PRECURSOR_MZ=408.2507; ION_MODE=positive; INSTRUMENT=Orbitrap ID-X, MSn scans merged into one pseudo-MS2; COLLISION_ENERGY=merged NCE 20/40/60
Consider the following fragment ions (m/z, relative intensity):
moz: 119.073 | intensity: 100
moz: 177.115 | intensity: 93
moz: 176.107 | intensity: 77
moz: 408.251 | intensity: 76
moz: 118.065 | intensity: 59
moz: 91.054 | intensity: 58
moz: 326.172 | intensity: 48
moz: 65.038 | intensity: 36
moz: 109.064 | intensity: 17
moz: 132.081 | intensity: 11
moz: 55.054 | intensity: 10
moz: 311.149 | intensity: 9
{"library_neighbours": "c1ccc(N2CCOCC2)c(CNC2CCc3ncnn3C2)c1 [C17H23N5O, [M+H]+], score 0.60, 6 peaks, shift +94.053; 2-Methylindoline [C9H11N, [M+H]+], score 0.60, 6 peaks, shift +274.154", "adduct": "[M+H]+", "formula": "C22H29N7O", "precursor_ion": "C22H30N7O+", "fragments": "326.172 C16H20N7O+; 177.115 C11H15NO+; 176.107 C11H14NO+; 132.081 C9H10N+; 119.073 C8H9N+; 118.065 C8H8N+; 91.054 C7H7+; 65.038 C5H5+", "rdbe": "12", "smiles": "Cc1cc(N2CCOCC2)ccc1Nc1nc(NC2CCCCC2)c2[nH]cnc2n1"}
